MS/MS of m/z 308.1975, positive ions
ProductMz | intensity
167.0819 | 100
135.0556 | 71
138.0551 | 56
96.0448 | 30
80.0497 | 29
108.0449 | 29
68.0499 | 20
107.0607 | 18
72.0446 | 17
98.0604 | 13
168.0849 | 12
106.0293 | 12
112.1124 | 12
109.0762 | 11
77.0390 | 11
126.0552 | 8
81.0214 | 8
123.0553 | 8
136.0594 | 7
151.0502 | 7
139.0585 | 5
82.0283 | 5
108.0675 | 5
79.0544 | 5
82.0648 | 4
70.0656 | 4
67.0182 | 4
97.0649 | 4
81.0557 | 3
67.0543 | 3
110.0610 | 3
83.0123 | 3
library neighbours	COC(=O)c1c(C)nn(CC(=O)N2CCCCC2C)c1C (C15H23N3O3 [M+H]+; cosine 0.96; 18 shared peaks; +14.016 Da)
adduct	[M+H]+
formula	C16H25N3O3
fragments	167.0819 C8H11N2O2+; 138.0551 C7H8NO2+; 135.0556 C7H7N2O+; 96.0448 C5H6NO+; 80.0497 C5H6N+
smiles	c1(C)nn(CC(=O)N2C(C)CCCC2C)c(C)c1C(=O)OC
name	methyl 1-[2-(2,6-dimethylpiperidin-1-yl)-2-oxoethyl]-3,5-dimethyl-1H-pyrazole-4-carboxylate
instrument	Bruker timsTOF Pro 2
collision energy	60 eV
ccs	178.0
